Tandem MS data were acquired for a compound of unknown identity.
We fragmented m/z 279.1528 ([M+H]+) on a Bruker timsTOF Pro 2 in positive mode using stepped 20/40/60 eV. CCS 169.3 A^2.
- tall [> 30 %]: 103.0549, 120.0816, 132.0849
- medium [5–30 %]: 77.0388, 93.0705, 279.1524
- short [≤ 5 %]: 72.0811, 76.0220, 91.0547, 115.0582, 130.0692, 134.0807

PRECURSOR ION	C15H23N2OS+
DIAGNOSTIC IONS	120.0816 = phenylalanine immonium, 91.0547 = benzyl/tropylium, 77.0388 = phenyl
FORMULA	C15H22N2OS
RDBE	6
SMILES	CCC1CN(C(=O)C(N)Cc2ccccc2)CCS1
NAME	(2S)-2-amino-1-(2-ethylthiomorpholin-4-yl)-3-phenylpropan-1-one
